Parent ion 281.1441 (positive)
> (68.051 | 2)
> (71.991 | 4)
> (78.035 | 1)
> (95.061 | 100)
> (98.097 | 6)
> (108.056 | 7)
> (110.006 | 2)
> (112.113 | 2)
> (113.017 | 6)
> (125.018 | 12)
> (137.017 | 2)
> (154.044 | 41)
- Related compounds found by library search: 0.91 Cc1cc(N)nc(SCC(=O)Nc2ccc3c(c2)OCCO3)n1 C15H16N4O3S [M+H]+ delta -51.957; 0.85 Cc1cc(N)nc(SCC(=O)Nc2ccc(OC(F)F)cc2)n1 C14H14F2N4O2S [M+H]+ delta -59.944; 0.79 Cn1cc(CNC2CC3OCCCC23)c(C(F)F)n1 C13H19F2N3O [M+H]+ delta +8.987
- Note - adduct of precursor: [M+H]+
- Monoisotopic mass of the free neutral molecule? 280.1358
- Formulas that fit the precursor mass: C11H25N2O2PS (-2.2 ppm), C13H20N4OS (+3.7 ppm), C10H16N8O2 (-10.0 ppm); 20 CHNOPSFCl formulas within 10 ppm
- What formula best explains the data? C13H20N4OS
- Which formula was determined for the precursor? C13H21N4OS+
- Key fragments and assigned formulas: 154.044 C6H8N3S+; 125.018 C5H5N2S+; 95.061 C5H7N2+
- Tentative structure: Cc1cc(N)nc(SCC(=O)N2CCCCCC2)n1
- Instrument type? Bruker timsTOF Pro 2
- Which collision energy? 60 eV
